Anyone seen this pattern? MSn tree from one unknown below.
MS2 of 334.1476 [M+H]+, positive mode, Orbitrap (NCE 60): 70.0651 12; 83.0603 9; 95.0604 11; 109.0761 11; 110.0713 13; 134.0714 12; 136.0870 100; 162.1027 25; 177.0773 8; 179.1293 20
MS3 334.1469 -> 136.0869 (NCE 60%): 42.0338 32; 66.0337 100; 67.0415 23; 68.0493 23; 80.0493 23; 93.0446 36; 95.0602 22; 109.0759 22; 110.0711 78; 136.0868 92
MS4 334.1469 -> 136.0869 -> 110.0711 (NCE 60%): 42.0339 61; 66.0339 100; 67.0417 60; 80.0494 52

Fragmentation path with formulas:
C16H18F2N5O+ -(C9H8F2N2O)-> C7H10N3+ -(C2H2)-> C5H8N3+
1. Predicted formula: C16H17F2N5O
2. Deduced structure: Cc1ccc(N2CCN(C(=O)Nc3cc(F)cc(F)c3)CC2)nn1
